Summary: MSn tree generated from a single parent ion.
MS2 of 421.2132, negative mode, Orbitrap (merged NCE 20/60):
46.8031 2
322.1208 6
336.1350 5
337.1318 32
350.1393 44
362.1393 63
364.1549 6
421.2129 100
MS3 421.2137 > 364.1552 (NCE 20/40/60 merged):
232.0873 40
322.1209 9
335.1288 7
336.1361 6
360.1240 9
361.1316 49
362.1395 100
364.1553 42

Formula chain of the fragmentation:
C26H25N6- -(C3H7N)-> C23H18N5-
- Adduct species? [M-H]-
- Top-ranked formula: C26H26N6
- Can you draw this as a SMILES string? Cc1ccc(-c2nc3ccc(-c4nc5ccc(N6CCN(C)CC6)cc5[nH]4)cc3[nH]2)cc1
